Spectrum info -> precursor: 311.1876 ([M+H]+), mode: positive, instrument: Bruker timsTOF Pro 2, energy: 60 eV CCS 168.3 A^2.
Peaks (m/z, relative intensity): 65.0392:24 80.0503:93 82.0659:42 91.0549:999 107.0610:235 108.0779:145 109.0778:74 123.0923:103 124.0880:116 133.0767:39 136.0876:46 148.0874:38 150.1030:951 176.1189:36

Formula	C18H22N4O
Smiles	C#CCCC1(CCC(=O)NC(c2ccccn2)C2CCC2)N=N1
Name	3-[3-(but-3-yn-1-yl)-3H-diazirin-3-yl]-N-[cyclobutyl(pyridin-2-yl)methyl]propanamide
